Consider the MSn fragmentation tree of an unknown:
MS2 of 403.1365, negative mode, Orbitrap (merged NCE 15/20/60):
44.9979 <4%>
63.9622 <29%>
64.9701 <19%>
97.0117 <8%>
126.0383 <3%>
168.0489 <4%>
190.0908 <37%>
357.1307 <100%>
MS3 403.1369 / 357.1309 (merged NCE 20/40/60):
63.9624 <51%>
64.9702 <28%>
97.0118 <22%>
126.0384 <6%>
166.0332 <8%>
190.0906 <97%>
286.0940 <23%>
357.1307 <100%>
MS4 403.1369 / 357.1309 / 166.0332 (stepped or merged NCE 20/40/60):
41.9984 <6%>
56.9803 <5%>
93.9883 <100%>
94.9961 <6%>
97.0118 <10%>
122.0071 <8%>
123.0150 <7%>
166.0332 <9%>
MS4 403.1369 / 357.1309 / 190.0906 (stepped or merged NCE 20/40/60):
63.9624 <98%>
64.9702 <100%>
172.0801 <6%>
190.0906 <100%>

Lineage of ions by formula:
C17H27N2O5S2-, minus CH2O2 gives C16H25N2O3S2-, minus C8H17NO2S gives C8H8NOS-
C17H27N2O5S2-, minus CH2O2 gives C16H25N2O3S2-, minus C8H9NOS gives C8H16NO2S-
1. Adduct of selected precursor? [M+HCOO]-
2. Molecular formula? C16H26N2O3S2
3. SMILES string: CC(=O)NCCc1ccc(S(=O)(=O)NC2CCCCCCC2)s1
